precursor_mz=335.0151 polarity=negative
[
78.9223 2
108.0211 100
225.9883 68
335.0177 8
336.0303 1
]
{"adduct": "[M-H]-", "neutral_mass": "336.0222", "formula": "C13H13BrN4O2", "fragments": "225.9883 C9H9BrNO-, 108.0211 C4H2N3O-", "smiles": "CC1CN(C(=O)Cn2ccnn2)c2cc(Br)ccc2O1", "instrument": "Bruker timsTOF Pro 2", "collision_energy": "20 eV", "ccs": "169.7"}
